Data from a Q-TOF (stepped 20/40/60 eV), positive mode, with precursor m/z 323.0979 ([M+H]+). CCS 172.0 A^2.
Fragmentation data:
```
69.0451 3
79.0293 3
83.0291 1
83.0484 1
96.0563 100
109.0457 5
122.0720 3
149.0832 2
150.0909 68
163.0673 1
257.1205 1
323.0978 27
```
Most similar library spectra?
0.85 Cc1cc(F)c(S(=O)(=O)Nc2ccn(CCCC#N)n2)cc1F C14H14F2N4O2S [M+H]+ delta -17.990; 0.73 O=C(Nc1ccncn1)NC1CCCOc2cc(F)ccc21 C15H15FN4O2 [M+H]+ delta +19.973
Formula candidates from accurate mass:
C8H21Cl2FN6S (-1.0 ppm), C14H15FN4O2S (+2.0 ppm), C14H18N4OS2 (-4.9 ppm), C7H15F4N6O2P (-7.5 ppm), C8H15ClF4N6O (-8.0 ppm); 72 CHNOPSFCl formulas within 10 ppm
What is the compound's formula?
C14H15FN4O2S
What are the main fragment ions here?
109.0457 C7H6F+
Which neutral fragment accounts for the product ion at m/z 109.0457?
C7H10N4O2S
Marker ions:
109.0457 = fluorobenzyl
Substructure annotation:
nitrile; sulfonamide; benzene ring; pyrazole; aryl fluoride
Which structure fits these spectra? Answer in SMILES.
N#CCCCn1ccc(NS(=O)(=O)c2cc(C)cc(F)c2)n1
